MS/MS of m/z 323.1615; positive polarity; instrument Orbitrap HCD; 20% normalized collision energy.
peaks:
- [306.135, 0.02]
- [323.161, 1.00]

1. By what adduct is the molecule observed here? [M+H]+
2. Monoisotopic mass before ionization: 322.1542
3. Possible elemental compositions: C17H18N6O (0.0 ppm), C9H22N8O3S (+2.1 ppm), C15H28FO2PS (+3.3 ppm), C14H24F2N2O2S (+4.9 ppm); 20 CHNOPSFCl formulas within 5 ppm
4. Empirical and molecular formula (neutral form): C17H18N6O
5. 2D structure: Cc1cc(Nc2ccc(C(N)=O)cc2)nc(-n2nc(C)cc2C)n1
